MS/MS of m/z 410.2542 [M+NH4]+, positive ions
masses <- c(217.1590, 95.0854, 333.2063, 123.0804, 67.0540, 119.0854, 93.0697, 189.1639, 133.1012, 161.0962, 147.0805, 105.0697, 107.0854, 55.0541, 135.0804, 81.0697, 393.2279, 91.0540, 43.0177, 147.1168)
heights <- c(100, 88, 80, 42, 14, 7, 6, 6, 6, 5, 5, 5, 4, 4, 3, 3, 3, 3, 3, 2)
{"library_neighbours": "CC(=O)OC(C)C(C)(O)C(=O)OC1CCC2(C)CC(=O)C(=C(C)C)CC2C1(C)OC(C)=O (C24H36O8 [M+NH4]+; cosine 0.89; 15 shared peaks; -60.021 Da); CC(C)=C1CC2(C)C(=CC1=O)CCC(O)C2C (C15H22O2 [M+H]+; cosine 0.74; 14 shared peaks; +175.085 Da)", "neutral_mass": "392.2199", "candidate_formulas": "C22H32O6 (+1.2 ppm), C12H30F2N6O6 (+2.3 ppm), C17H34Cl2N6 (-4.7 ppm); 29 CHNOPSFCl formulas within 5 ppm", "formula": "C22H32O6", "fragments": "333.2063 C20H29O4+, 217.1590 C15H21O+, 95.0854 C7H11+", "class": "Lipids and lipid-like molecules > Prenol lipids > Sesquiterpenoids", "smiles": "C1CC2(C)CC(=O)C(=C(C)C)CC2C(C)(OC(C)=O)C1OC(=O)C1(C)OC1C", "reported_from": "Pluchea sagittalis, Pluchea chingoyo", "instrument": "Orbitrap ID-X", "collision_energy": "merged NCE 15/20/60"}
